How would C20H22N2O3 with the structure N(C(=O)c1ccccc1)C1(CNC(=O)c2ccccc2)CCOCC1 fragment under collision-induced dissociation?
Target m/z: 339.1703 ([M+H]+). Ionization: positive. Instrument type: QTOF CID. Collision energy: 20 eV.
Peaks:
-----
96.0815 = 33 C6H10N+
97.0654 = 229 C6H9O+
105.0341 = 279 C7H5O+
114.0919 = 59 C6H12NO+
122.0607 = 86 C7H8NO+
188.1074 = 159 C12H14NO+
200.1070 = 36 C13H14NO+
217.1340 = 684 C13H17N2O+
218.1179 = 999 C13H16NO2+
321.1594 = 91 C20H21N2O2+
339.1705 = 272 C20H23N2O3+
-----
CCS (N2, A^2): 182.5
